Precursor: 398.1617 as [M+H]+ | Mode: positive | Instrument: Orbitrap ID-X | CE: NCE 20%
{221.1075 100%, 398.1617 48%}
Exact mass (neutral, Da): 397.1539
Proposed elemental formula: C23H19N5O2
Elucidated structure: O=C(NC(Cc1ccccc1)c1nc2ccccc2[nH]1)c1cc(-c2ccco2)[nH]n1
